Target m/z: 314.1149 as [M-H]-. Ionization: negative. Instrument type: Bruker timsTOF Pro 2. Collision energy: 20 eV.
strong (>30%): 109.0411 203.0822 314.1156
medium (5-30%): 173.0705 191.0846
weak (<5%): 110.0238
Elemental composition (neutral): C16H17N3O4. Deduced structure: O=C(Nc1ncccc1O)C1CCCN(C(=O)c2ccco2)C1.
